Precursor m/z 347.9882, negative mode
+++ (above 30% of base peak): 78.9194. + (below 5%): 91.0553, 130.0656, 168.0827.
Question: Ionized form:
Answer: [M-H]-
Question: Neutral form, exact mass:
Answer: 348.9950
Question: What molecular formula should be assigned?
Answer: C15H12BrNO4
Question: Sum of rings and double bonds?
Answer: 10
Question: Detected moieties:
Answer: carboxylic acid, amide, benzene ring, furan, aryl bromide
Question: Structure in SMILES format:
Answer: O=C(O)C1Cc2ccccc2CN1C(=O)c1coc(Br)c1
Question: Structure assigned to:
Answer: 2-(5-bromofuran-3-carbonyl)-1,2,3,4-tetrahydroisoquinoline-3-carboxylic acid
Question: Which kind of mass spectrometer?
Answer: Bruker timsTOF Pro 2
Question: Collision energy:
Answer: 40 eV
Question: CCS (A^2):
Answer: 253.9
